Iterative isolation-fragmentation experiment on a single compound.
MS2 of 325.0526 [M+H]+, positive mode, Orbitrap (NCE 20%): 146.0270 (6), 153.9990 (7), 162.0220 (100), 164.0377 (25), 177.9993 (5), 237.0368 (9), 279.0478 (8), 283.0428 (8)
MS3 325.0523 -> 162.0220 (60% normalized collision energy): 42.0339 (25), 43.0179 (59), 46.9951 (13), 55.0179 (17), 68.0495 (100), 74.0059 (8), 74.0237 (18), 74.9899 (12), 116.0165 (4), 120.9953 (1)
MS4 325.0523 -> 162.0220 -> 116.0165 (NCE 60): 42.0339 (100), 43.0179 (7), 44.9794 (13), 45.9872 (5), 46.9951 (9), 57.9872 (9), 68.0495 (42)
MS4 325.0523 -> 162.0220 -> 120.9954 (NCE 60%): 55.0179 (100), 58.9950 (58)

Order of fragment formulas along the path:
C10H17N2O6S2+ -(C5H9NO3S)-> C5H8NO3S+ -(CH2O2)-> C4H6NOS+
C10H17N2O6S2+ -(C5H9NO3S)-> C5H8NO3S+ -(C2H3N)-> C3H5O3S+
{"formula": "C10H16N2O6S2", "class": "Organic acids and derivatives > Carboxylic acids and derivatives > Amino acids, peptides, and analogues", "smiles": "CC(=O)NC(CSSCC(NC(C)=O)C(=O)O)C(=O)O", "name": "N,N'-Diacetyl-L-cystine"}
